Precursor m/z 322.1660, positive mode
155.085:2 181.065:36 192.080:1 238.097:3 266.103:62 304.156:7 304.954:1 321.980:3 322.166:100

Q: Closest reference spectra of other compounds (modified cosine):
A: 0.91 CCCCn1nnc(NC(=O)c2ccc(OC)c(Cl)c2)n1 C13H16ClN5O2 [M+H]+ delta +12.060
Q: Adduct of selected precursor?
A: [M+H]+
Q: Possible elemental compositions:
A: C18H19N5O (-0.7 ppm), C17H23NO5 (+3.4 ppm), C15H25F2NO2S (+4.1 ppm), C15H20FN5O2 (-4.3 ppm); 12 CHNOPSFCl formulas within 5 ppm
Q: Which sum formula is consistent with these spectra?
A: C18H19N5O
Q: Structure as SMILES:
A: c1(C(=O)Nc2nnn(CCCC)n2)ccc(-c2ccccc2)cc1
Q: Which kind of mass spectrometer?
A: Orbitrap ID-X
Q: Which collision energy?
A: 20% (normalized)
